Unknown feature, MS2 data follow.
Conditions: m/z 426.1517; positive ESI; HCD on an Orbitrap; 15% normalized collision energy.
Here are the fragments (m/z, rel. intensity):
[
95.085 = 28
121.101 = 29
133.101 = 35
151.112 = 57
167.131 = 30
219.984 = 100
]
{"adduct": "[M+H]+", "neutral_mass": "425.1428", "precursor_ion": "C21H29ClNO4S+", "fragments": "167.131 C10H17NO+; 151.112 C10H15O+; 133.101 C10H13+", "formula": "C21H28ClNO4S", "smiles": "O=S(=O)(c1cc(Cl)ccc1OCC1CCC1)N1CC2(CCOCC2)C1C1CC1"}
